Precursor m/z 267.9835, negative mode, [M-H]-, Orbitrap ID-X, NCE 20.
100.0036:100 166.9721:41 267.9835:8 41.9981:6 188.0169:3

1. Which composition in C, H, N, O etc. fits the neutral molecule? C11H8ClNO3S
2. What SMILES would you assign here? O=C(O)CNC(=O)c1sc2ccccc2c1Cl
3. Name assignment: [(3-Chloro-benzo[b]thiophene-2-carbonyl)-amino]-acetic acid
